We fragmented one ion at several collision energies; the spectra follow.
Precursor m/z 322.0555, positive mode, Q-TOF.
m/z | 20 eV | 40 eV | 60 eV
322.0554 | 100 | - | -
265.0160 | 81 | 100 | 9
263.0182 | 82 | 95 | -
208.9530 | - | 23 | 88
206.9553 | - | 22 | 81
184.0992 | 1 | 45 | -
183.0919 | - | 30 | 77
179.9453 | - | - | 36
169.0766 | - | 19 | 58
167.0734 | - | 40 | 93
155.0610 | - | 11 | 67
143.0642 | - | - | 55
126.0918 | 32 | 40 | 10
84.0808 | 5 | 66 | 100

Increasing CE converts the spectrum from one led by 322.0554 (C14H17BrN3O+) to one led by 84.0808 (C5H10N+).
Q: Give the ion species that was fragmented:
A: [M+H]+
Q: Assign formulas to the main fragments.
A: 263.0182 C12H12BrN2+; 206.9553 C8H4BrN2+; 184.0992 C12H12N2+; 183.0919 C12H11N2+; 179.9453 C7H3BrN+; 169.0766 C11H9N2+; 167.0734 C12H9N+; 155.0610 C10H7N2+
Q: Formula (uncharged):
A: C14H16BrN3O
Q: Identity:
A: N-[1-(4-bromo-2-cyanophenyl)piperidin-3-yl]acetamide
Q: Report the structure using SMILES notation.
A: CC(=O)NC1CCCN(c2ccc(Br)cc2C#N)C1
